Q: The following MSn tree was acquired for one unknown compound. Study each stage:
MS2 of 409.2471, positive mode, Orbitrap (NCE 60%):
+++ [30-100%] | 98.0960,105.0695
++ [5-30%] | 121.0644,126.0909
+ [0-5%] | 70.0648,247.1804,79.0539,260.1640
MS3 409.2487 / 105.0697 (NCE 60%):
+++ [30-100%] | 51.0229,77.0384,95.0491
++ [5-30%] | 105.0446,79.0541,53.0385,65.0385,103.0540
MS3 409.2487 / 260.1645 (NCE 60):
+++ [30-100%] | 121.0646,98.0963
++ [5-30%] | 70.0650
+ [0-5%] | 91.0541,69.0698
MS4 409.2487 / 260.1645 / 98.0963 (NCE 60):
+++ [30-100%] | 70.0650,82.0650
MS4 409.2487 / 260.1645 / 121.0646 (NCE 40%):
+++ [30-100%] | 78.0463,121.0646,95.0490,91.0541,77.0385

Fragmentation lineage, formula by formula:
C25H33N2O3+, minus C17H24N2O3 gives C8H9+
C25H33N2O3+, minus C9H11NO gives C16H22NO2+, minus C10H10O2 gives C6H12N+
C25H33N2O3+, minus C9H11NO gives C16H22NO2+, minus C8H13NO gives C8H9O+
Q: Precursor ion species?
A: [M+H]+
Q: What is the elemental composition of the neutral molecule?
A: C25H32N2O3
Q: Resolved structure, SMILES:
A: COc1ccc(CCC(=O)N2CCCC(C)(C(=O)NCc3ccccc3C)C2)cc1
Q: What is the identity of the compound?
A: 1-[3-(4-METHOXYPHENYL)PROPANOYL]-3-METHYL-N-[(2-METHYLPHENYL)METHYL]PIPERIDINE-3-CARBOXAMIDE
